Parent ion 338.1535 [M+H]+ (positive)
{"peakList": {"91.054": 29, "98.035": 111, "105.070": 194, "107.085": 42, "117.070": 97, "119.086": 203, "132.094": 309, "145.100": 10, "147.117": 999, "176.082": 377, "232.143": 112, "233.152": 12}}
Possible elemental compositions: C16H23N3O3S (+0.6 ppm), C14H25F2N3S2 (+1.3 ppm), C13H22ClF2N5O (-5.5 ppm), C8H19F4N7O3 (-6.9 ppm); 47 CHNOPSFCl formulas within 10 ppm
Predicted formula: C16H23N3O3S
Detected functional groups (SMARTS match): sulfone, benzene ring
What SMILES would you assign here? CCCn1c(O)nnc1S(=O)(=O)Cc1ccc(C(C)(C)C)cc1
Which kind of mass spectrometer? Bruker timsTOF Pro 2
Energy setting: 40 eV
Collision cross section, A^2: 177.8
